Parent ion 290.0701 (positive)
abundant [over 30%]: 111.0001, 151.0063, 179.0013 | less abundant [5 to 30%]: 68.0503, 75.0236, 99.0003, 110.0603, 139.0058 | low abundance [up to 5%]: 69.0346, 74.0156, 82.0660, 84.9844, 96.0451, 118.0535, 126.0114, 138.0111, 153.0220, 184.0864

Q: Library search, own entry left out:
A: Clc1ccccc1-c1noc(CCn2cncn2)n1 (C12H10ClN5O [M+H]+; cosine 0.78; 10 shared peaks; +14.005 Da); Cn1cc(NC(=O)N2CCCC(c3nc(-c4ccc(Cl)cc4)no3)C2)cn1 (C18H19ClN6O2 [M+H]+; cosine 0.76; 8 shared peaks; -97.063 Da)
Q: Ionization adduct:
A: [M+H]+
Q: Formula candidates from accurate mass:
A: C14H12ClN3O2 (+3.5 ppm), C7H14F3N5S2 (-5.0 ppm), C8H19NO6S2 (-8.8 ppm); 43 CHNOPSFCl formulas within 10 ppm
Q: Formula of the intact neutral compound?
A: C14H12ClN3O2
Q: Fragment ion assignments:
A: 179.0013 C8H4ClN2O+, 151.0063 C7H4ClN2+, 111.0001 C6H4Cl+
Q: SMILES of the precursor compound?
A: Cc1noc(C)c1Cc1nc(-c2ccccc2Cl)no1
Q: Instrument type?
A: Bruker timsTOF Pro 2
Q: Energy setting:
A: 40 eV
Q: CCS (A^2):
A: 168.6
